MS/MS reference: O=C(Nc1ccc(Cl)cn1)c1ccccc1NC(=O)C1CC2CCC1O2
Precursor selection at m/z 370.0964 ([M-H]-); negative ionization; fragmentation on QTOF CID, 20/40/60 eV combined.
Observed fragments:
Intense (> 30 %): m/z 127.007, 370.097
Moderate (5–30 %): m/z 242.082, 246.043
Ion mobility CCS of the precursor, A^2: 184.2
